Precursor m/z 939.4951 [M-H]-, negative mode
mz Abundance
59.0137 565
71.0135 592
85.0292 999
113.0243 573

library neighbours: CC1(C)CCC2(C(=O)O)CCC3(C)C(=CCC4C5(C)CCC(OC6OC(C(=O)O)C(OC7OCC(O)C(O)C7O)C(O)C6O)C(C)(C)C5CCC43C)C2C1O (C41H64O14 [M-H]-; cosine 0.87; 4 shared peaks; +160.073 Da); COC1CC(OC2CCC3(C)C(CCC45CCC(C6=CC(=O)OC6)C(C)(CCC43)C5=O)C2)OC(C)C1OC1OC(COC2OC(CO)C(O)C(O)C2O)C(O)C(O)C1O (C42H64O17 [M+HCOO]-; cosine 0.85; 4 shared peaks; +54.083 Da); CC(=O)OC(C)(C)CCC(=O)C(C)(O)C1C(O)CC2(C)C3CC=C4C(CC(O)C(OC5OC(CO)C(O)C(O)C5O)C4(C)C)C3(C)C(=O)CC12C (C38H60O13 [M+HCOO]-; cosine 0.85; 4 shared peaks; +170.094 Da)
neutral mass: 940.5032
formula: C48H76O18
fragments: 113.0243 C5H5O3-, 85.0292 C4H5O2-, 71.0135 C3H3O2-, 59.0137 C2H3O2-
class: Terpene glycosides
smiles: CC1CCC2(C(=O)O)CCC3(C(=O)O)C(=CCC4C5(C)CCC(OC6OC(CO)C(O)C(OC7OC(C)C(OC8OC(C)C(O)C(O)C8O)C(O)C7O)C6O)C(C)(C)C5CCC43C)C2C1C
instrument: Orbitrap ID-X
collision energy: NCE 60%
